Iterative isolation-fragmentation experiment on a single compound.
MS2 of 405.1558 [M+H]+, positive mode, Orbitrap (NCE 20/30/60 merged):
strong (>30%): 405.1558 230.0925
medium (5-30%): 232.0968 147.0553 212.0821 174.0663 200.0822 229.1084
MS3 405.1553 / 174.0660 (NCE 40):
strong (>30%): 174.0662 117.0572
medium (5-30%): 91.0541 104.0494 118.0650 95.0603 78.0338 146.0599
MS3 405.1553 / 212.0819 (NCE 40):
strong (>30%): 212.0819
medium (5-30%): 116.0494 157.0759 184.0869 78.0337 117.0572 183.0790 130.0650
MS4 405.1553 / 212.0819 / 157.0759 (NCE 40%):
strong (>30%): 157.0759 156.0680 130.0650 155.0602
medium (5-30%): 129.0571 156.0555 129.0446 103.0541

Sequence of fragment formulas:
C22H21N4O4+, minus C13H13NO3 gives C9H8N3O+
C22H21N4O4+, minus C10H11NO3 gives C12H10N3O+, minus C2HNO gives C10H9N2+
1. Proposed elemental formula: C22H20N4O4
2. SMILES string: O=C(CC1COc2ccccc2O1)N1CC(n2nc(-c3ccncc3)ccc2=O)C1
